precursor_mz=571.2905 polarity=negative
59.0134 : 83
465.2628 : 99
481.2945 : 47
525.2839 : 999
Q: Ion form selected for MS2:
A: [M+HCOO]-
Q: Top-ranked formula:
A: C31H42O7
Q: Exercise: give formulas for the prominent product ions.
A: 525.2839 C31H41O7-; 481.2945 C30H41O5-; 465.2628 C29H37O5-; 59.0134 C2H3O2-
Q: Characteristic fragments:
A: 59.0134 = acetate or sugar cross-ring ion
Q: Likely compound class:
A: Lipids and lipid-like molecules > Steroids and steroid derivatives > Steroid esters
Q: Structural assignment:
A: CC(=O)OC1CC2(C)C(CCC3C4(C)C=CC(=O)C(C)C4C(O)C(=O)C32C)C1=C(CCC=C(C)C)C(=O)O
Q: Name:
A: Helvolinic acid
Q: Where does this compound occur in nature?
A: Chaetomidium setosum, Cephalosporium caerulens
Q: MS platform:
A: Orbitrap ID-X
Q: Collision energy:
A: NCE 15
